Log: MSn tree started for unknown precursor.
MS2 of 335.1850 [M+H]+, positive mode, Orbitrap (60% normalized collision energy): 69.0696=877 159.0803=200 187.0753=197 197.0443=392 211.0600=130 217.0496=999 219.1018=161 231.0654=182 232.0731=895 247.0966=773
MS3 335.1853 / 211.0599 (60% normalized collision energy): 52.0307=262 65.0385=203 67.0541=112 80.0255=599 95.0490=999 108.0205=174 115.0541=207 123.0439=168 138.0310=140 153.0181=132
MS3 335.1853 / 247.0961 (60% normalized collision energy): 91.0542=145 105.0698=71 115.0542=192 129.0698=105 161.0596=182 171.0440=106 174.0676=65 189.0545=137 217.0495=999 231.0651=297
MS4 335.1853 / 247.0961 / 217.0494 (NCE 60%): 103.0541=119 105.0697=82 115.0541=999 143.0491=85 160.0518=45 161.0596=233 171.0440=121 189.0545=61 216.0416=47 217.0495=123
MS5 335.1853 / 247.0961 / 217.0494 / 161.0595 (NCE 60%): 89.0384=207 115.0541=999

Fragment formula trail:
C19H27O5+, minus C9H16 gives C10H11O5+
C19H27O5+, minus C5H12O gives C14H15O4+, minus C2H6 gives C12H9O4+, minus C2O2 gives C10H9O2+
{"formula": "C19H26O5", "smiles": "c12c(c(OC)c3c(c1C(=O)OC)CCC(C)(C)O3)OC(C)(C)CC2", "name": "methyl 10-methoxy-2,2,8,8-tetramethyl-3,4,7,8-tetrahydro-2H,6H-pyrano[3,2-g]chromene-5-carboxylate"}
